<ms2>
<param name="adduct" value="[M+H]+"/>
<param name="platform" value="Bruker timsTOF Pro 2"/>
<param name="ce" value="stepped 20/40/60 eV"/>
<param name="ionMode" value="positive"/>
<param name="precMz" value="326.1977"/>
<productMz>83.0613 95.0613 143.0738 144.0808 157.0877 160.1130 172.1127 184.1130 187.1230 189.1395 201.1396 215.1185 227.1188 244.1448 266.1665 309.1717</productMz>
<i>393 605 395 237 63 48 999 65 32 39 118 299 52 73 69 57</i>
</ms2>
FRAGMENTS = 244.1448 C14H18N3O+, 215.1185 C13H15N2O+, 172.1127 C12H14N+, 157.0877 C11H11N+, 144.0808 C10H10N+, 143.0738 C10H9N+, 95.0613 C5H7N2+, 83.0613 C4H7N2+
FORMULA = C18H23N5O
RDBE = 10
NAME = 3-[2-(7-ethyl-1H-indol-3-yl)ethyl]-1-[(1-methyl-1H-pyrazol-4-yl)methyl]urea
SMILES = CCc1cccc2c(CCNC(=O)NCc3cnn(C)c3)c[nH]c12
